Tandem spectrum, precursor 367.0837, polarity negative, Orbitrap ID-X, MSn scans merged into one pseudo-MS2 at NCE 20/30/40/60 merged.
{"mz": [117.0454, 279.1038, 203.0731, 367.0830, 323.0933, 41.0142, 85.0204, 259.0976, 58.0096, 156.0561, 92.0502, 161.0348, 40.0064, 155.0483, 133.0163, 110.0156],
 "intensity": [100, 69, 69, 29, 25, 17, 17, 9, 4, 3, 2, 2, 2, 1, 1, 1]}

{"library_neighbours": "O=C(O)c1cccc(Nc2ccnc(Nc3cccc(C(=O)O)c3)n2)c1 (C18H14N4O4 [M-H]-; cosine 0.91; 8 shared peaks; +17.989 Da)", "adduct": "[M-H]-", "neutral_mass": "368.0921", "candidate_formulas": "C20H20Cl2F2 (-0.1 ppm), C13H22ClFN4OS2 (+0.6 ppm), C17H16F3N2O2P (+2.2 ppm), C18H13FN4O4 (-3.0 ppm), C12H18ClF5N2O3 (-4.4 ppm); 72 CHNOPSFCl formulas within 5 ppm", "formula": "C18H13FN4O4", "fragments": "323.0933 C17H12FN4O2-, 279.1038 C16H12FN4-, 259.0976 C16H11N4-", "groups": "carboxylic acid; aniline nitrogen; benzene ring; pyrimidine; aryl fluoride", "smiles": "O=C(O)c1ccc(Nc2nc(Nc3cccc(C(=O)O)c3)ncc2F)cc1"}
